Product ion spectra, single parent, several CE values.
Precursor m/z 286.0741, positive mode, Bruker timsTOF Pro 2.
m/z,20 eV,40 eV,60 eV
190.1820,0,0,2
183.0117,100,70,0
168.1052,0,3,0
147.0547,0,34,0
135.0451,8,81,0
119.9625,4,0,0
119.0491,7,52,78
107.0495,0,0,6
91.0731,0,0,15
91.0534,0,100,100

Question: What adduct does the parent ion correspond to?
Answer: [M+H]+
Question: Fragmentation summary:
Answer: 183.0117 C8H7O3S+, 119.0491 C8H7O+
Question: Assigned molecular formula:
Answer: C12H15NO5S
Question: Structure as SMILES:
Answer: CC(C(=O)O)N(C)S(=O)(=O)c1ccc2c(c1)CCO2
